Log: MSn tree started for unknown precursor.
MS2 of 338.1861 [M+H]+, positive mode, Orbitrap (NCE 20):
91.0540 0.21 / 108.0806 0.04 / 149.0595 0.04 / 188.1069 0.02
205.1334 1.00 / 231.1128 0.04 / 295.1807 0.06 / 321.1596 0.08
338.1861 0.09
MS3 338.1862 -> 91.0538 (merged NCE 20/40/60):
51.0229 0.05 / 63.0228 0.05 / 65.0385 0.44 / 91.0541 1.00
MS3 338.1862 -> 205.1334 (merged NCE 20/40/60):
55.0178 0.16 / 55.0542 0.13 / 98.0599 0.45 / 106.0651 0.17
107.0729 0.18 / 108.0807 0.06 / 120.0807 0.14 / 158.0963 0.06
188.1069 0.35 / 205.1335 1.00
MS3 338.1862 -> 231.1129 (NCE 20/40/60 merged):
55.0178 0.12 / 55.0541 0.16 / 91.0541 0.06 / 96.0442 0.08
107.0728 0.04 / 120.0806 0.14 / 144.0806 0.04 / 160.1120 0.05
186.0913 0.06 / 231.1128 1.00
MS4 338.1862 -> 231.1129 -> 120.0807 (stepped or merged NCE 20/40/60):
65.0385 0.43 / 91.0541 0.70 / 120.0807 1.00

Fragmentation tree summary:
C20H24N3O2+ -(C13H17N3O2)-> C7H7+
C20H24N3O2+ -(C8H7NO)-> C12H17N2O+
C20H24N3O2+ -(C7H9N)-> C13H15N2O2+ -(C5H5NO2)-> C8H10N+
1. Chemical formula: C20H23N3O2
2. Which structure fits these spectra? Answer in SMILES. C1C(=O)N(c2ccc(C)cc2)CC1CNC(=O)NCc1ccccc1
